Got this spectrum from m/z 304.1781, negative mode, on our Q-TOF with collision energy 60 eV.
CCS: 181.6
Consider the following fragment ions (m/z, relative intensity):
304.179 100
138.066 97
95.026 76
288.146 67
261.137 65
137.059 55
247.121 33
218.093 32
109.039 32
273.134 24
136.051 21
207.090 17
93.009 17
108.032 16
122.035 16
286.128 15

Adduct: [M-H]-
Fragments: 288.146 C14H18N5O2-; 273.134 C14H17N4O2-; 261.137 C13H17N4O2-; 247.121 C12H15N4O2-; 218.093 C11H12N3O2-; 138.066 C6H8N3O-; 109.039 C5H5N2O-; 95.026 C4H3N2O-
Formula: C15H23N5O2
Rdbe: 7
Smiles: CN(C)c1nc(O)cc(C(=O)N2CCC3(CCNCC3)C2)n1
